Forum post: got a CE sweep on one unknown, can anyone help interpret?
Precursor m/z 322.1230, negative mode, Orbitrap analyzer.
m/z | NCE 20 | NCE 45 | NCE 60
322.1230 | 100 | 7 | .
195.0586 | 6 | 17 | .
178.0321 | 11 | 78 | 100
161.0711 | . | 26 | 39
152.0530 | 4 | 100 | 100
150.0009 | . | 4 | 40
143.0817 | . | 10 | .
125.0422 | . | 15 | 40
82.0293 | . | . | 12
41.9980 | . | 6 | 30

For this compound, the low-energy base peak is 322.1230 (C15H20N3O3S-) and the high-energy base peak is 178.0321 (C9H8NOS-).
ADDUCT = [M-H]-
FORMULA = C15H21N3O3S
SMILES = NC(=O)c1c(NC(=O)CN2CCOCC2)sc2c1CCCC2
